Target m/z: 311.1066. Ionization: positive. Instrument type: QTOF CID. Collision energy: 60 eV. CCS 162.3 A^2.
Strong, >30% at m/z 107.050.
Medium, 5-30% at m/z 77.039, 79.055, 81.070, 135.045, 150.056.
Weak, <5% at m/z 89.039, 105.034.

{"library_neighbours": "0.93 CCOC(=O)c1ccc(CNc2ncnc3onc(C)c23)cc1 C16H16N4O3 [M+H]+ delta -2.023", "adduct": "[M+H]+", "candidate_formulas": "C14H18N2O4S (+1.9 ppm), C9H13F3N6O3 (-2.6 ppm), C13H20ClFO5 (+3.2 ppm), C13H23ClO4S (-4.0 ppm); 55 CHNOPSFCl formulas within 10 ppm", "formula": "C14H18N2O4S", "groups": "carboxylic acid; sulfonamide; benzene ring; piperidine; pyrrolidine", "smiles": "O=C(O)c1ccc(CNS(=O)(=O)N2CC3CCC2C3)cc1"}
